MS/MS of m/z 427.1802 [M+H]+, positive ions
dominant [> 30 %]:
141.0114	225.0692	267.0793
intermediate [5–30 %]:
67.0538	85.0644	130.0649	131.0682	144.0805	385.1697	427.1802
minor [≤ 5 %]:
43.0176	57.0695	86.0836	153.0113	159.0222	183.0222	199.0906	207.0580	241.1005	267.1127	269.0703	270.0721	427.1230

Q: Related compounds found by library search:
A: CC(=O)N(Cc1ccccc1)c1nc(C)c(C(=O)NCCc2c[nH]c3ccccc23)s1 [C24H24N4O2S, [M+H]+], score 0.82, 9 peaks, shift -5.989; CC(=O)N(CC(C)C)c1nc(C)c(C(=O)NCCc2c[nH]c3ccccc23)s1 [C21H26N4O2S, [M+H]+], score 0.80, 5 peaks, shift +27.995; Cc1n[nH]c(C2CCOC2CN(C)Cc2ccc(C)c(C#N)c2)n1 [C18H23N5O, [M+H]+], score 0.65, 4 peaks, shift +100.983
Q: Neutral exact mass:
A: 426.1726
Q: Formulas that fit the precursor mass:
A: C20H20F2N8O (+0.3 ppm), C22H26N4O3S (+0.8 ppm), C19H24F6N2O2 (-3.0 ppm), C17H32ClF4O3P (+3.6 ppm), C15H29F3O10 (+3.9 ppm); 89 CHNOPSFCl formulas within 5 ppm
Q: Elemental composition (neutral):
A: C22H26N4O3S
Q: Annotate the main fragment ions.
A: 385.1697 C20H25N4O2S+, 267.0793 C12H15N2O3S+, 225.0692 C10H13N2O2S+, 144.0805 C10H10N+, 141.0114 C5H5N2OS+, 130.0649 C9H8N+, 85.0644 C5H9O+, 67.0538 C5H7+
Q: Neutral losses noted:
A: C2H2O (ketene) to 385.1697
Q: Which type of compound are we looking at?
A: Organoheterocyclic compounds > Indoles and derivatives > Indoles
Q: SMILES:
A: Cc1nc(N(CC2CCCO2)C(C)=O)sc1C(=O)NCCc1c[nH]c2ccccc12
Q: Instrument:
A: Orbitrap ID-X
Q: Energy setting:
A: stepped or merged NCE 20/30/60
